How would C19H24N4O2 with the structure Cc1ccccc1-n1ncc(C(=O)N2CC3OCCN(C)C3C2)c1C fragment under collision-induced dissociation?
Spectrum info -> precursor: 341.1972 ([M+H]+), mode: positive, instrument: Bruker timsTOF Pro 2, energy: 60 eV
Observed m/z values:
	199.087: 100
	184.064: 18
	156.069: 21
	144.081: 24
	132.080: 16
	130.066: 35
	103.055: 16
	91.055: 22
